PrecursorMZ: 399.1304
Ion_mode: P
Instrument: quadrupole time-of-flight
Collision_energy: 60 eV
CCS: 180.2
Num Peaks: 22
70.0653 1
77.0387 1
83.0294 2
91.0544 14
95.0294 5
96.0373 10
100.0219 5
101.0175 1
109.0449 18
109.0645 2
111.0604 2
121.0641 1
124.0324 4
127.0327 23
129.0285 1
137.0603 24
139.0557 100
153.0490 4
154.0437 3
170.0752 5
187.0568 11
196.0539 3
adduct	[M+H]+
formula	C17H20F2N4O3S
smiles	COc1ccc(CNC(=O)N2CCN(c3nccs3)CC2)c(OC(F)F)c1
name	N-{[2-(difluoromethoxy)-4-methoxyphenyl]methyl}-4-(1,3-thiazol-2-yl)piperazine-1-carboxamide
